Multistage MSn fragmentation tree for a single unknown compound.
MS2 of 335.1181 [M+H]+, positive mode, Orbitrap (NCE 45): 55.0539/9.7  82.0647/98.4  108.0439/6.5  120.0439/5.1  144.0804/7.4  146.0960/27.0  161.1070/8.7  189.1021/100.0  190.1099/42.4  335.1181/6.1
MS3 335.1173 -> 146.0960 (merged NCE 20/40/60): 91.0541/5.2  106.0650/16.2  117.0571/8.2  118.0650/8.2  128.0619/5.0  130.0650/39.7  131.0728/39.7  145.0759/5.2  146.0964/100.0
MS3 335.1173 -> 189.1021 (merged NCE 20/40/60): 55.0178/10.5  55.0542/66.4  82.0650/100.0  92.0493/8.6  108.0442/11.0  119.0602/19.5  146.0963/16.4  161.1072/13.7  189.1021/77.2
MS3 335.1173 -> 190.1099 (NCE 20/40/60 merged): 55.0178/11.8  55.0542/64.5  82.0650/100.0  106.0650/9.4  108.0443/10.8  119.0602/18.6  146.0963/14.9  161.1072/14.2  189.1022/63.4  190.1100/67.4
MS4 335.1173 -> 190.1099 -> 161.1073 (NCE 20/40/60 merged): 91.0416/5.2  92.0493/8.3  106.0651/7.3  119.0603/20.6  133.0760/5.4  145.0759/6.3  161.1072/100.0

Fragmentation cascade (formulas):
C15H19N4O3S+ -(C5H7N3O3S)-> C10H12N+
C15H19N4O3S+ -(C4H6N2O2S)-> C11H13N2O+
C15H19N4O3S+ -(C4H5N2O2S)-> C11H14N2O+ -(CHO)-> C10H13N2+
FORMULA: C15H18N4O3S
SMILES: Cn1cc(S(=O)(=O)Nc2ccc(N3CCCCC3=O)cc2)cn1
